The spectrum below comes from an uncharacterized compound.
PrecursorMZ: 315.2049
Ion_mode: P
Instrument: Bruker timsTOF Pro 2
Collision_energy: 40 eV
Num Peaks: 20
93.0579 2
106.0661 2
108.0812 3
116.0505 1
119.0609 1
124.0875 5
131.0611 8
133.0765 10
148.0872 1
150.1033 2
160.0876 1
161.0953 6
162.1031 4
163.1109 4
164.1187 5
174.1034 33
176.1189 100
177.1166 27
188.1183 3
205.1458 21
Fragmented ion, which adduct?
[M+H]+
Provide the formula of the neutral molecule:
C15H22N8
Proposed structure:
CN(C)c1ccc(C2CCCN2Cc2nnnn2C2CC2)nn1
